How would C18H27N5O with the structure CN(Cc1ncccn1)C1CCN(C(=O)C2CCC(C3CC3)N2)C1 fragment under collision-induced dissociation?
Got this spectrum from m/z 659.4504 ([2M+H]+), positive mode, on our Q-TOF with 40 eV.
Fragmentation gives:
111.101 / 9% | 189.140 / 15% "C12H17N2+" | 193.147 / 8%
330.231 / 100% "C18H28N5O+"
Ion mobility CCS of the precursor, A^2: 271.1
